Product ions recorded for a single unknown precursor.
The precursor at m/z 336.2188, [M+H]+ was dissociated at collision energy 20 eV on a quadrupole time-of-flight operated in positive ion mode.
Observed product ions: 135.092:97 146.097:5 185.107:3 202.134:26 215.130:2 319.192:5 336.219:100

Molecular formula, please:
C20H25N5
Which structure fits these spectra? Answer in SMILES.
c1(NC(C)c2cc3n(n2)CCC3)cnn(-c2cc(C)ccc2C)c1C
